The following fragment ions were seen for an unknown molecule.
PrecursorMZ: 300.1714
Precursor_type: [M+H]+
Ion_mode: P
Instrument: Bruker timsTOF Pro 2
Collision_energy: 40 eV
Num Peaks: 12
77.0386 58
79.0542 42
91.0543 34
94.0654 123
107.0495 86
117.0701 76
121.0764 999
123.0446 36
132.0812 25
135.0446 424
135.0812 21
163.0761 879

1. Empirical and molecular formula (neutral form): C17H21N3O2
2. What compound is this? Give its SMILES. c1cc(CNC2CCCc3cn[nH]c32)c2c(c1)OCCCO2
